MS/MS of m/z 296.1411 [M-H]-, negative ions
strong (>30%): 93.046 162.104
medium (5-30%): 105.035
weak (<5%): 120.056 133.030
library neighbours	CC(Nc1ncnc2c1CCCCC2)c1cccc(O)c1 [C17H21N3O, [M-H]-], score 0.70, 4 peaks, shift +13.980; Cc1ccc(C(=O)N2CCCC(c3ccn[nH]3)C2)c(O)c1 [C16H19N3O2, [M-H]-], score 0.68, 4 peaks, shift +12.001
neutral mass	297.1477
candidate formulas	C17H19N3O2 (+2.2 ppm), C9H24ClN7S (-6.3 ppm), C12H25FNO4P (-7.2 ppm), C10H16FN9O (+7.4 ppm); 21 CHNOPSFCl formulas within 10 ppm
formula	C17H19N3O2
smiles	Cc1ccnc(C(NC(=O)Cc2ccc(O)cc2)C2CC2)n1
instrument	Bruker timsTOF Pro 2
collision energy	40 eV
ccs	172.8
